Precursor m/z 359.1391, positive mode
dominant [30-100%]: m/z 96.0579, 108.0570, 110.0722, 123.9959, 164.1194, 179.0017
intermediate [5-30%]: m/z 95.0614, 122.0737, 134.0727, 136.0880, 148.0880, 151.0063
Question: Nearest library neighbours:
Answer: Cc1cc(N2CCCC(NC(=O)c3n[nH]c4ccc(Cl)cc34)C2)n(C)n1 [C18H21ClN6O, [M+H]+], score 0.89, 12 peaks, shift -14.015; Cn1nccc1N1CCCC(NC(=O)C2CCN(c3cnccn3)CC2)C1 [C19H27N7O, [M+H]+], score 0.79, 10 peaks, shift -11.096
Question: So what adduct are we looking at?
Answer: [M+H]+
Question: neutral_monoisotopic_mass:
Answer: 358.1309
Question: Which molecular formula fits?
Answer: C17H19ClN6O
Question: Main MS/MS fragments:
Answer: 179.0017 C8H4ClN2O+, 151.0063 C7H4ClN2+, 110.0722 C5H8N3+, 96.0579 C4H6N3+, 95.0614 C5H7N2+
Question: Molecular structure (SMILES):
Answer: Cn1nccc1N1CCCC(NC(=O)c2n[nH]c3ccc(Cl)cc23)C1
Question: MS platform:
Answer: Bruker timsTOF Pro 2
Question: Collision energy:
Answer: 60 eV
Question: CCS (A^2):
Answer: 184.1
